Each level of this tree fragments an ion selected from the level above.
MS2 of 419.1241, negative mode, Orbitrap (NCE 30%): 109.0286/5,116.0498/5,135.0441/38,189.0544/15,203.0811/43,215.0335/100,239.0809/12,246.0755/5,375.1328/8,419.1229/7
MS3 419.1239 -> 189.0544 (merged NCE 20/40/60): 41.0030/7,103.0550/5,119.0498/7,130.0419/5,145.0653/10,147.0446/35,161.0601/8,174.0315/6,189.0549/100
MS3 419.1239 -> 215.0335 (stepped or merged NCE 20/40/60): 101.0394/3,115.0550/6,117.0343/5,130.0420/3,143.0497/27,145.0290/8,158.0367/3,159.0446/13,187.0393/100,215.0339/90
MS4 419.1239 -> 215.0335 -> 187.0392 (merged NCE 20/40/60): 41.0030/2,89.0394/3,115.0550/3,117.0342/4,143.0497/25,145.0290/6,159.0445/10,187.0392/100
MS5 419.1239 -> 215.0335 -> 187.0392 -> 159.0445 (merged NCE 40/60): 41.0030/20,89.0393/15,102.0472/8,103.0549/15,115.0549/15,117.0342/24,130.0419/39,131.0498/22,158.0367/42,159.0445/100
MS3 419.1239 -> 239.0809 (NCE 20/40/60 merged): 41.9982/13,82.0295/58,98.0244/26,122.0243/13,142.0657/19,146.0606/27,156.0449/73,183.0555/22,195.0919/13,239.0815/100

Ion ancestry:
C23H19N2O6- -(C12H10N2O3)-> C11H9O3-
C23H19N2O6- -(C11H12N2O2)-> C12H7O4- -(CO)-> C11H7O3- -(CO)-> C10H7O2-
{"adduct": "[M-H]-", "formula": "C23H20N2O6", "smiles": "Cc1c(CC(=O)NC(Cc2c[nH]c3ccccc23)C(=O)O)c(=O)oc2cc(O)ccc12", "name": "EiM07-20340"}
